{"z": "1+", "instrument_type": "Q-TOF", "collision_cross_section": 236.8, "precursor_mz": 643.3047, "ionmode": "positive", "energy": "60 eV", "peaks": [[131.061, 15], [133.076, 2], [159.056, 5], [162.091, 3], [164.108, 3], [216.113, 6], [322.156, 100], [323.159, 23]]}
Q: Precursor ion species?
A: [2M+H]+
Q: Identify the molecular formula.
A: C19H19N3O2
Q: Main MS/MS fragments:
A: 322.156 C19H20N3O2+, 216.113 C12H14N3O+, 131.061 C8H7N2+
Q: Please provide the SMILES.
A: c1ccc2c(c1)CN(C(=O)Cc1c[nH]c3ncccc13)C(C)CO2
